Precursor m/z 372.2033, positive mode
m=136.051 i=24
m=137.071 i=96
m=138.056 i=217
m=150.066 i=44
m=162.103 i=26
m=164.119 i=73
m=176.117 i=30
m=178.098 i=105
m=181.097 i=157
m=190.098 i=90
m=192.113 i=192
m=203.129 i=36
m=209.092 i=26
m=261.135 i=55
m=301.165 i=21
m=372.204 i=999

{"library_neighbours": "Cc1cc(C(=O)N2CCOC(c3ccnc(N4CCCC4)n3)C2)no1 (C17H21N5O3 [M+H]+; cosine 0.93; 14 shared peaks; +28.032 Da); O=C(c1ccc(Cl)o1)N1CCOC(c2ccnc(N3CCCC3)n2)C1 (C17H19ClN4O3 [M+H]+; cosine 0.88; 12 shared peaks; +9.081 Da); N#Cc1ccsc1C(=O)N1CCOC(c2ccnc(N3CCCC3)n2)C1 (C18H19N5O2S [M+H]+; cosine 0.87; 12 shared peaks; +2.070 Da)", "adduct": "[M+H]+", "neutral_mass": "371.1957", "candidate_formulas": "C19H25N5O3 (+0.8 ppm), C16H34FNO3S2 (-1.1 ppm), C15H33NO7S (-4.7 ppm); 49 CHNOPSFCl formulas within 10 ppm", "formula": "C19H25N5O3", "groups": "amide; morpholine; pyrrolidine; pyrimidine", "smiles": "CC(C)c1cc(C(=O)N2CCOC(c3ccnc(N4CCCC4)n3)C2)no1", "instrument": "Bruker timsTOF Pro 2", "collision_energy": "20/40/60 eV combined", "ccs": "191.2"}
